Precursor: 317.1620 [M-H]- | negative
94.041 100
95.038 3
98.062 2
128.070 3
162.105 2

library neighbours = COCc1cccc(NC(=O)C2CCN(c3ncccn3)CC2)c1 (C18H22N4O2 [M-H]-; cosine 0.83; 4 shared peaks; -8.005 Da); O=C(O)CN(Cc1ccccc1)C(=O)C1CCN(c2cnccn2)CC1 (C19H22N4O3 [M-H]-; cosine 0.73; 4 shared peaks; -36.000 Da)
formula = C16H22N4O3
precursor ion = C16H21N4O3-
fragments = 94.041 C4H4N3-
rdbe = 8
smiles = CC1(C(=O)O)CCN(C(=O)C2CCN(c3cnccn3)CC2)C1
instrument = Bruker timsTOF Pro 2
collision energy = 60 eV
ccs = 194.1
